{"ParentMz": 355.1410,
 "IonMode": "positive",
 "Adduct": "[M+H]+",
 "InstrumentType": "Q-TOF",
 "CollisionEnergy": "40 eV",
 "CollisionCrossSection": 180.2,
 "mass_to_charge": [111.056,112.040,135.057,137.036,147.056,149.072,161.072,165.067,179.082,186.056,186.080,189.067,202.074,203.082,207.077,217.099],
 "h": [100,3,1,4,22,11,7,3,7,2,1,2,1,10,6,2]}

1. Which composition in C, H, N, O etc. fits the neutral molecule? C18H18N4O4
2. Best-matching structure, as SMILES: COc1ccc(-c2noc(CCCC(=O)Nc3ccncc3O)n2)cc1
